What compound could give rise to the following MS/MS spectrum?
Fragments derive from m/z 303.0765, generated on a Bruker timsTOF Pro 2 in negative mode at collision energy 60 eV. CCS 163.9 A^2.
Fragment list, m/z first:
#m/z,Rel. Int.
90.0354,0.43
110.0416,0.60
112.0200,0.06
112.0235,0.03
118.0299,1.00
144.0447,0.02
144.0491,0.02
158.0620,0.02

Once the [M-H]- adduct is accounted for, M = 303.0765 + 1.0073 = 304.0838 Da.
Taking C13H12F4N2O2 from the 61 candidates at 10 ppm (+0.9 ppm error, RDBE 7).
Taking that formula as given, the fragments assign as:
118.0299 C7H4NO-, loss of C6H7F4NO
112.0200 C5H3FNO-, loss of C8H8F3NO
110.0416 C6H5FN-, loss of C7H6F3NO2
90.0354 C6H4N-, loss of C7H7F4NO2
The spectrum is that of N-(2-fluorophenyl)-5-oxo-1-(2,2,2-trifluoroethyl)pyrrolidine-3-carboxamide, C13H12F4N2O2, SMILES c1ccc(NC(=O)C2CC(=O)N(CC(F)(F)F)C2)c(F)c1.
Stereochemistry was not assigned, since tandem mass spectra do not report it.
